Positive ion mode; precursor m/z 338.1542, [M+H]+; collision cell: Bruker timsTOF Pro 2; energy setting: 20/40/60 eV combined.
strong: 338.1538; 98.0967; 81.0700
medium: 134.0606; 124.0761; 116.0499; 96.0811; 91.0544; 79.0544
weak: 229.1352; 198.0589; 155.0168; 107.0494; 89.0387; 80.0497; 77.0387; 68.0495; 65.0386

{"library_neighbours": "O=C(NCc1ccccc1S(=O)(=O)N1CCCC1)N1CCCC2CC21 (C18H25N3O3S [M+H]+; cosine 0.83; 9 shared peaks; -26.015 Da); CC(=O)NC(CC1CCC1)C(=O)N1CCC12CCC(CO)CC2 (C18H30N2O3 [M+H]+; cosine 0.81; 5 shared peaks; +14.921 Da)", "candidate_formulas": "C16H23N3O3S (+2.7 ppm), C15H28ClNO3S (-2.7 ppm), C14H25FNO5P (+4.4 ppm), C21H23NOS (-9.2 ppm), C16H20FN3O4 (+9.3 ppm); 47 CHNOPSFCl formulas within 10 ppm", "formula": "C16H23N3O3S", "groups": "sulfonamide; urea; benzene ring; pyrrolidine", "smiles": "CCNS(=O)(=O)c1cccc(CNC(=O)N2CC3CCC3C2)c1"}
